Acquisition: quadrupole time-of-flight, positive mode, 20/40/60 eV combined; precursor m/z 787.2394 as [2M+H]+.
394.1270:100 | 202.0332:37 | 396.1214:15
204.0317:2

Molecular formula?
C18H23N3O3S2
Q: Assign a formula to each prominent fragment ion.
202.0332 C11H8NOS+
Structure, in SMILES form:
Cc1nc(-c2cccc(C(=O)N3CCC(CNS(C)(=O)=O)CC3)c2)cs1
